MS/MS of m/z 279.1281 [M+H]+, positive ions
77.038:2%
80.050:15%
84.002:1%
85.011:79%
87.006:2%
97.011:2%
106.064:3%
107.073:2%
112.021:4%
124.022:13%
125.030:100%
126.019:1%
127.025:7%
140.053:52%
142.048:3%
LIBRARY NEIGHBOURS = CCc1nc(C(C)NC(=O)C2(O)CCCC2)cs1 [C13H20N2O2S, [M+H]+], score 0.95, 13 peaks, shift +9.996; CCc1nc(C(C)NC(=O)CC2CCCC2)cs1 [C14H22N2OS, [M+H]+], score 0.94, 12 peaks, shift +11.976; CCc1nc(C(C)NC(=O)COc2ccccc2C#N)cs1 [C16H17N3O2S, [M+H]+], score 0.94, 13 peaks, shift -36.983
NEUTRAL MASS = 278.1201
CANDIDATE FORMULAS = C14H24Cl2O (+1.4 ppm), C10H19FN4O2S (-1.6 ppm), C13H18N4OS (+2.5 ppm), C8H13F3N8 (-2.5 ppm), C8H18F4N4S (+7.2 ppm); 21 CHNOPSFCl formulas within 10 ppm
FORMULA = C13H18N4OS
SMILES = CCc1nc(C(C)NCc2nc(C3CC3)no2)cs1
INSTRUMENT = Bruker timsTOF Pro 2
COLLISION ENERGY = 60 eV
CCS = 161.3
